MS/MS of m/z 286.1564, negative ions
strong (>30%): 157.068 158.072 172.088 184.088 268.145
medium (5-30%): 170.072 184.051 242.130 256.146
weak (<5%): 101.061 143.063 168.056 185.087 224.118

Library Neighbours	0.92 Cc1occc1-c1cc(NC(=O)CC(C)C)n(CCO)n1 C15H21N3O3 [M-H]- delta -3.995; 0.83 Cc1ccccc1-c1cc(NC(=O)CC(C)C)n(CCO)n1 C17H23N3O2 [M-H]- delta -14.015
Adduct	[M-H]-
Candidate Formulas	C16H21N3O2 (+1.0 ppm), C11H24F3N3S (-2.2 ppm), C14H26NO3P (-4.7 ppm), C10H23F2N3O4 (-6.9 ppm); 14 CHNOPSFCl formulas within 10 ppm
Formula	C16H21N3O2
Precursor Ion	C16H20N3O2-
Neutral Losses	H2O (water) to 268.145; CH2O (formaldehyde) to 256.146
Smiles	n1(CCO)nc(-c2ccccc2)cc1NC(=O)CC(C)C
Instrument	Bruker timsTOF Pro 2
Collision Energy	40 eV
Ccs	175.0
